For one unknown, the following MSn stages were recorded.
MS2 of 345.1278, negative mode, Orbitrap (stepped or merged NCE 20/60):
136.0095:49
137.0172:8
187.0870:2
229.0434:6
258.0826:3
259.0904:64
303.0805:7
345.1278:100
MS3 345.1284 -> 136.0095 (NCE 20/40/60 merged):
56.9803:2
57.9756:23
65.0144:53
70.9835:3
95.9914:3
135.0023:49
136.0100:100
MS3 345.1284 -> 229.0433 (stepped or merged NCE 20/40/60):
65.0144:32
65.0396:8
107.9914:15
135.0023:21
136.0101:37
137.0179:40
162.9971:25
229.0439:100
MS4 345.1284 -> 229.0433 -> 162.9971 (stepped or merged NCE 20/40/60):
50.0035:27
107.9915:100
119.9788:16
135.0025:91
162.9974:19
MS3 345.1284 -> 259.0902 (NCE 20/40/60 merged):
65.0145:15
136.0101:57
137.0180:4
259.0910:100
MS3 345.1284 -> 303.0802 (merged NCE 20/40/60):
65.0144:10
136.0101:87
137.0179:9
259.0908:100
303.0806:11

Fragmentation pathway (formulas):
C18H21N2O3S- -(C12H17O3)-> C6H4N2S-
C18H21N2O3S- -(C6H12O2)-> C12H9N2OS- -(C5H6)-> C7H3N2OS-
C18H21N2O3S- -(C4H6O2)-> C14H15N2OS-
C18H21N2O3S- -(C3H6)-> C15H15N2O3S-
Selected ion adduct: [M-H]-
Formula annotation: C18H22N2O3S
Report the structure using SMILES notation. Cc1c(C(=O)OC(C)C)sc(NC(=O)C2CC3CCC2C3)c1C#N
